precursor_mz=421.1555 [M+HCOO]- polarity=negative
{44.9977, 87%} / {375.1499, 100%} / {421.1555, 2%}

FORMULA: C18H24N4O3S
SMILES: Cn1cc(CCCNC(=O)c2cccc(S(=O)(=O)N3CCCC3)c2)cn1
INSTRUMENT: Orbitrap ID-X
COLLISION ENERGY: 15% (normalized)
